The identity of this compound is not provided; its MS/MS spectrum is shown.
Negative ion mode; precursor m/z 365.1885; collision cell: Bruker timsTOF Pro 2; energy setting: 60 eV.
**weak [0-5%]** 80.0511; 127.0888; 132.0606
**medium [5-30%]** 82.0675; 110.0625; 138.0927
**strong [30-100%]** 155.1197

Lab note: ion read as [M+HCOO]-, so M = 365.1885 - 44.9982 = 320.1903 Da.
18 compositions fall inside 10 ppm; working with C18H25FN2O2 (+0.9 ppm; RDBE 7).
Assign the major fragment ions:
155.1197 C8H15N2O-, loss of C11H11FO3
138.0927 C8H12NO-, loss of C11H14FNO3
127.0888 C6H11N2O-, loss of C13H15FO3
82.0675 C5H8N-, loss of C14H18FNO4
80.0511 C5H6N-, loss of C14H20FNO4
Suggested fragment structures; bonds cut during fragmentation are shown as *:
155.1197 *NC1(C(=O)NCC)CCCC1
138.0927 *C1(C(=O)NCC)CCCC1
127.0888 *NC(=O)C1(N*)CCCC1
82.0675 *NC1(*)CCCC1
The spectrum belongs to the C18H25FN2O2 compound CCNC(=O)C1(NC(=O)CC(C)c2ccc(F)cc2)CCCC1.
